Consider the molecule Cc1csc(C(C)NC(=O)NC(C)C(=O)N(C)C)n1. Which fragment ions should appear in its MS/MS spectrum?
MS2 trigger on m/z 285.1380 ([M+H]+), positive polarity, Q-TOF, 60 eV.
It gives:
{70.0299, 0.04} <C3H4NO+>
{72.0444, 0.05} <C3H6NO+>
{72.0807, 0.15} <C4H10N+>
{73.0110, 0.38}
{126.0379, 1.00} <C6H8NS+>
{128.0311, 0.03}
{128.0347, 0.04}
CCS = 161.4
